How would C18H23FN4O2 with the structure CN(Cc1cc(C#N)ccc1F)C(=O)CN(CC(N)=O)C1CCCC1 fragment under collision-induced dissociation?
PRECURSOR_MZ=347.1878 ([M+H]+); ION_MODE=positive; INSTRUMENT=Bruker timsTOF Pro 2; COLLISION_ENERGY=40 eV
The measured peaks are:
87.0552:18[C3H7N2O+] 134.0407:45[C8H5FN+] 155.1186:9[C8H15N2O+] 163.0670:7[C9H8FN2+] 165.0831:9[C9H10FN2+] 177.0831:100[C10H10FN2+] 234.1045:21[C12H13FN3O+]
CCS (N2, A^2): 182.7
